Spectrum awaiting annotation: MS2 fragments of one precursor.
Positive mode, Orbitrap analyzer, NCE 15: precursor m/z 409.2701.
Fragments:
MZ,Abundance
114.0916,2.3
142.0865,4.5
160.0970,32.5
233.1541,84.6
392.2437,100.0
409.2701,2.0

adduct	[M+NH4]+
formula	C22H33NO5
smiles	CC(=O)NC(C(=O)OC1CCC(C)(C)C2CCC3=C(COC3=O)C12C)C(C)C
name	Purpuride
reported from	Penicillium purpurogenum
